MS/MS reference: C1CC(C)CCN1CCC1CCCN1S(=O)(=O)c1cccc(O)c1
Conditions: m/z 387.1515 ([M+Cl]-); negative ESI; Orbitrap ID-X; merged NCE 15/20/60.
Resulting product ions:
387.1505; 0.12
351.1730; 1.00
229.0561; 0.07
228.0536; 0.06
155.9883; 0.12
109.0293; 0.03
108.0213; 0.08
95.0138; 0.03
92.0264; 0.29
82.0055; 0.03
